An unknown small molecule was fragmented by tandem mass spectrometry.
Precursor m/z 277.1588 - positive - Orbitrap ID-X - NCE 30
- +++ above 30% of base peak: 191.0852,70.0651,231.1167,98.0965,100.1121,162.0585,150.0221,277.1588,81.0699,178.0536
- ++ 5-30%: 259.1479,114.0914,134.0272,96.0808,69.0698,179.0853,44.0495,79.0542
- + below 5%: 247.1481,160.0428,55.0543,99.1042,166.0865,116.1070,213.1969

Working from [M+H]+: M = 277.1588 - 1.0073 = 276.1515 Da.
Taking C12H24N2O3S from the 7 candidates at 5 ppm (+2.8 ppm error, RDBE 2).
My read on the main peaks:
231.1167 C10H19N2O2S+, loss of C2H6O
191.0852 C7H15N2O2S+, loss of C5H10O
162.0585 C6H12NO2S+, loss of C6H13NO
150.0221 C4H8NO3S+, loss of C8H17N
100.1121 C6H14N+, loss of C6H11NO3S
98.0965 C6H12N+, loss of C6H13NO3S
70.0651 C4H8N+, loss of C8H17NO3S; pyrrolinium (proline/pyrrolidine immonium)
Annotation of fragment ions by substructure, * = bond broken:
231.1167 *C1CCCN1S(=O)(=O)N1CCCCCC1
191.0852 *CN(*)S(=O)(=O)N1CCCCCC1
162.0585 *S(=O)(=O)N1CCCCCC1
100.1121 *N1CCCCCC1
Result: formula C12H24N2O3S, SMILES O=S(=O)(N1CCCCCC1)N1CCCC1CCO
